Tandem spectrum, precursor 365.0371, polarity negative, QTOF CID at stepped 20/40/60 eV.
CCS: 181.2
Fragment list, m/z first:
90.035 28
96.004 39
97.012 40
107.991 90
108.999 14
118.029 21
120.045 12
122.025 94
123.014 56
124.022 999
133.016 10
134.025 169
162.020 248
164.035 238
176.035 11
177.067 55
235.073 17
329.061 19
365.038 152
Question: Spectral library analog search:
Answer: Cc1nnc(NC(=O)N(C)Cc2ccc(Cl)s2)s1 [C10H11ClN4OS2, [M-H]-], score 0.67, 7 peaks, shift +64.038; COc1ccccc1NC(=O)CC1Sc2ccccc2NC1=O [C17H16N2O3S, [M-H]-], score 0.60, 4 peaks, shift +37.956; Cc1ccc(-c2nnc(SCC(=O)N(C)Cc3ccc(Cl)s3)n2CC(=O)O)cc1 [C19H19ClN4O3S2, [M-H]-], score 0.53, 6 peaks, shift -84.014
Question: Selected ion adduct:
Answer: [M-H]-
Question: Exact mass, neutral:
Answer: 366.0441
Question: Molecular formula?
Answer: C16H15ClN2O4S
Question: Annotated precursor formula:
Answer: C16H14ClN2O4S-
Question: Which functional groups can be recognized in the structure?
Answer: amide; lactam; benzene ring; thiophene; aryl chloride
Question: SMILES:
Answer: CN(Cc1ccc(Cl)s1)C(=O)COc1cccc2c1NC(=O)CO2
